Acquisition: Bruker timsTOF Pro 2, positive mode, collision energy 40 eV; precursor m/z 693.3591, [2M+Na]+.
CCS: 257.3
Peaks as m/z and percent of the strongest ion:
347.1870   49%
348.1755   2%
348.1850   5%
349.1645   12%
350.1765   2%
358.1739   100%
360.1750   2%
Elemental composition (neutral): C17H25N3O4.
